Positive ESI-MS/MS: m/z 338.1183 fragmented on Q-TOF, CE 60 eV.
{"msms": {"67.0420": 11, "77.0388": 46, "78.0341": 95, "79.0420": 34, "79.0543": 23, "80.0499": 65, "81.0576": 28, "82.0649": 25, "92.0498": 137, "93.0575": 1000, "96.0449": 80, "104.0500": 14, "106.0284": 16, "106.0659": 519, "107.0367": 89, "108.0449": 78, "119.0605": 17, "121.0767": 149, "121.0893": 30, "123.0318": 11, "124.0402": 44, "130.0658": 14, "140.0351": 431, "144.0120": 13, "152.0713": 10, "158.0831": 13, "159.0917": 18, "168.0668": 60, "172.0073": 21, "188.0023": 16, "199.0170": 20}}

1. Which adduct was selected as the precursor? [M+H]+
2. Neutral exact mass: 337.1096
3. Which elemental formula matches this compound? C15H19N3O4S
4. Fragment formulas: 121.0767 C7H9N2+, 106.0659 C7H8N+, 93.0575 C6H7N+, 92.0498 C6H6N+, 78.0341 C5H4N+
5. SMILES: c1ncccc1CCNS(=O)(=O)c1cc(C(=O)OCC)n(C)c1
6. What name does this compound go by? ethyl 1-methyl-4-{[2-(pyridin-3-yl)ethyl]sulfamoyl}-1H-pyrrole-2-carboxylate
